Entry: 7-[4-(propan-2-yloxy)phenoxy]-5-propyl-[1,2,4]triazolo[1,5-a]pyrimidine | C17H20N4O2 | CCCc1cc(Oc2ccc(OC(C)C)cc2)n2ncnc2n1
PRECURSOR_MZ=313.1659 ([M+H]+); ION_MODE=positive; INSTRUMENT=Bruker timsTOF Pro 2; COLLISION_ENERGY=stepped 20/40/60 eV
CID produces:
95.036 0.026 | 107.046 0.023 | 120.046 0.029 | 137.082 0.127 | 160.052 0.022 | 162.090 0.046 | 179.093 0.088 | 187.062 0.099 | 229.109 0.109 | 242.080 0.116 | 271.120 0.526 | 313.167 1.000
